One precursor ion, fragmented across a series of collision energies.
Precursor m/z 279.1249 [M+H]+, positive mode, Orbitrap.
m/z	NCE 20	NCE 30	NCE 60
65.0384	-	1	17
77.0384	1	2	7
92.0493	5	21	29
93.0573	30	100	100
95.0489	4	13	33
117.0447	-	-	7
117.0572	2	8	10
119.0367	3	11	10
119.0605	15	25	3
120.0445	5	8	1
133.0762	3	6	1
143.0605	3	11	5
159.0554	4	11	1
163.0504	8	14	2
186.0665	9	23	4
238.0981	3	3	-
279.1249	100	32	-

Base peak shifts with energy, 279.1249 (C16H15N4O+) first, then 93.0573 (C6H7N+) at the top of the ramp.
{"fragments": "186.0665 C10H8N3O+; 159.0554 C9H7N2O+; 143.0605 C9H7N2+; 119.0605 C7H7N2+; 119.0367 C7H5NO+; 93.0573 C6H7N+; 92.0493 C6H6N+", "formula": "C16H14N4O", "smiles": "CC1=NN(c2ccccc2)C(=O)C1N=Nc1ccccc1"}
